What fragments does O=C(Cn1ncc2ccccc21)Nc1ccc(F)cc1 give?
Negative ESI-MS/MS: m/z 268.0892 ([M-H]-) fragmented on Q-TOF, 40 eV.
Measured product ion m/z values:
Low abundance:
130.053 [C8H6N2-]
Less abundant:
77.040,102.035 [C7H4N-],129.045 [C8H5N2-],131.061 [C8H7N2-],136.020 [C7H3FNO-]
Abundant:
110.041 [C6H5FN-],117.045 [C7H5N2-]
CCS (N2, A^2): 161.8
